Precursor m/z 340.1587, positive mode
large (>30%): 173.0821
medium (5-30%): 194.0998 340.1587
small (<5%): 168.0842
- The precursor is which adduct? [M+H]+
- Formula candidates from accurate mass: C18H21N5S (-1.0 ppm), C15H27F2NOS2 (+3.6 ppm), C13H25NO9 (-4.4 ppm); 21 CHNOPSFCl formulas within 5 ppm
- Formula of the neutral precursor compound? C18H21N5S
- Peak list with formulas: 194.0998 C11H16NS+, 173.0821 C9H9N4+, 168.0842 C9H14NS+
- What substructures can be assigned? tertiary amine, pyridine, piperidine, thiophene, pyrimidine
- Structure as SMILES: c1csc(C2CCN(CCNc3ncnc4cnccc34)CC2)c1
- Instrument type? Orbitrap ID-X
- CE: NCE 30
